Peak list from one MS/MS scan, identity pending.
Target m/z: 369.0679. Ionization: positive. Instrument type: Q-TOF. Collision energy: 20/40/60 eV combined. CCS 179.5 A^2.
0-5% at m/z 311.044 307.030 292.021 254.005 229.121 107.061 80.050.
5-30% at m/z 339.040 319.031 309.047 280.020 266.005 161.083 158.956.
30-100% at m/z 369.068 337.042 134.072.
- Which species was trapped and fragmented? [M+H]+
- What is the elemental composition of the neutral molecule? C13H17BrN6O2
- Connectivity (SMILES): COCc1nc2n(n1)CC(NC(=O)Cn1cc(Br)cn1)CC2
